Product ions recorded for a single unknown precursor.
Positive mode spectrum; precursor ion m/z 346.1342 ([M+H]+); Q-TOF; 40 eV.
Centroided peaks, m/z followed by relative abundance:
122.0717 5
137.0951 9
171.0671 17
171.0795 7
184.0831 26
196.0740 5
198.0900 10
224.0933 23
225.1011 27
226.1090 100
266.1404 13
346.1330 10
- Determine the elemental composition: C16H19N5O2S
- Molecular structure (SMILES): CC(CS(C)(=O)=O)N(C)c1cc(-c2ccccc2)nc2ncnn12
- Substance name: N-(1-methanesulfonylpropan-2-yl)-N-methyl-5-phenyl-[1,2,4]triazolo[1,5-a]pyrimidin-7-amine
